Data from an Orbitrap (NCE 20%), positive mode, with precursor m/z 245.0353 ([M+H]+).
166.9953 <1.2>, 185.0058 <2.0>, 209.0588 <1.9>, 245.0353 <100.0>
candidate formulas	C9H10Cl2N4 (-0.9 ppm), C12H5FN2O3 (-1.6 ppm), C7H6ClFN6O (+1.9 ppm), C7H5F5N2O2 (+3.7 ppm); 15 CHNOPSFCl formulas within 5 ppm
formula	C9H10Cl2N4
class	Halobenzenes
smiles	N1=C(Nc2c(Cl)cc(N)cc2Cl)NCC1
name	apraclonidine
